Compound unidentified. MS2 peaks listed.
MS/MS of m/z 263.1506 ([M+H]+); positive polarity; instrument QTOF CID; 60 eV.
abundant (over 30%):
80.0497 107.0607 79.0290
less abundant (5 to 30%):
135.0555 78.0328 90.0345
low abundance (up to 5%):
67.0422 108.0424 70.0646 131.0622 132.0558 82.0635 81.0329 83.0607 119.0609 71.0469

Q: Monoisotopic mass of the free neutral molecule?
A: 262.1430
Q: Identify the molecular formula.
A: C13H18N4O2
Q: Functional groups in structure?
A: amide, lactam, pyrimidine
Q: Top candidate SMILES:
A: CCc1ncncc1C(=O)NC1CCC(=O)N(C)C1
